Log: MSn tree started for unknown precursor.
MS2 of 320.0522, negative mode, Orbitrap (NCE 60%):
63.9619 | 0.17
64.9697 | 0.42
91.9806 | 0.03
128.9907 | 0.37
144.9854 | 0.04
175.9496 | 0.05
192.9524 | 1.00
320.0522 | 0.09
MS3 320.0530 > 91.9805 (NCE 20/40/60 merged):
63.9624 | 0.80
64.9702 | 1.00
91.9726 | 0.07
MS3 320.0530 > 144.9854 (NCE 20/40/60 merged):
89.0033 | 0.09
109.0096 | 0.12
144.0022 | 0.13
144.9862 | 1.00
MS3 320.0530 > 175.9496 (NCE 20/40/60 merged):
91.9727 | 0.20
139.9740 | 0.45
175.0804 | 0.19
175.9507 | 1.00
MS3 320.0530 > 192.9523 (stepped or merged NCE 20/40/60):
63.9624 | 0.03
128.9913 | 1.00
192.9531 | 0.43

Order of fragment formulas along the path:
C13H16ClFNO3S- -(C12H14ClFO)-> CH2NO2S-
{"adduct": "[M-H]-", "formula": "C13H17ClFNO3S", "smiles": "CC1(CNS(=O)(=O)c2ccc(F)c(Cl)c2)CCOCC1", "name": "3-CHLORO-4-FLUORO-N-[(4-METHYLOXAN-4-YL)METHYL]BENZENE-1-SULFONAMIDE"}
